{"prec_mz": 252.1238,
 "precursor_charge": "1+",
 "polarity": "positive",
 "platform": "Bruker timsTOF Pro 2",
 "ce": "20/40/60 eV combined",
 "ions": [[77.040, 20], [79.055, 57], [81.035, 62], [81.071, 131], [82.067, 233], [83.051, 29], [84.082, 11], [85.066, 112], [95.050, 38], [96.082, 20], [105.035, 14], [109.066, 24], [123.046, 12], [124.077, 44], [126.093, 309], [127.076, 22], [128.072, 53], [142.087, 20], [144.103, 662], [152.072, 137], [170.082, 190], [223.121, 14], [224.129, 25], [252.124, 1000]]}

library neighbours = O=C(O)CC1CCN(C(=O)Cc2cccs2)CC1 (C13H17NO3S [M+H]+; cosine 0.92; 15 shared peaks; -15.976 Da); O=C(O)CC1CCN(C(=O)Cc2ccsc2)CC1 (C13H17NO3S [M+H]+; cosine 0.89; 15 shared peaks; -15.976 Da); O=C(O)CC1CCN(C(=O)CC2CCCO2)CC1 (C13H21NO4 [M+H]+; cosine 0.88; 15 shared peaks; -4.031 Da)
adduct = [M+H]+
formula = C13H17NO4
fragments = 170.082 C8H12NO3+, 152.072 C8H10NO2+, 144.103 C7H14NO2+, 126.093 C7H12NO+, 85.066 C5H9O+, 82.067 C5H8N+, 81.071 C6H9+, 81.035 C5H5O+
smiles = O=C(O)CC1CCN(C(=O)Cc2ccoc2)CC1
